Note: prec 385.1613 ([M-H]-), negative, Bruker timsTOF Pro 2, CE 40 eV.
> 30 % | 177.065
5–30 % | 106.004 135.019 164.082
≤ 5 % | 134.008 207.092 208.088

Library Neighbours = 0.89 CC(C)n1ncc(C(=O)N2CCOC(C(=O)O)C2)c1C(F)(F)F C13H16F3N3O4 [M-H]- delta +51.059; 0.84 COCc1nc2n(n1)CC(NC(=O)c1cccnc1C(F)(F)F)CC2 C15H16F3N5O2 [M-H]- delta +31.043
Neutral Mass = 386.1678
Candidate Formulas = C16H21F3N6O2 (+2.0 ppm), C19H28F2N2S2 (+6.2 ppm), C11H19F5N10 (-7.4 ppm); 98 CHNOPSFCl formulas within 10 ppm
Formula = C16H21F3N6O2
Smiles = COCc1nc2n(n1)CC(NC(=O)c1cnn(C(C)C)c1C(F)(F)F)CC2
